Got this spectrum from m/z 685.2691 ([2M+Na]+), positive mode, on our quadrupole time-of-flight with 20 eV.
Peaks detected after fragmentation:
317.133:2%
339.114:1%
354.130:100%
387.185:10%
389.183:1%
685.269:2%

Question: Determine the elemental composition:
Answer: C16H20F3NO3
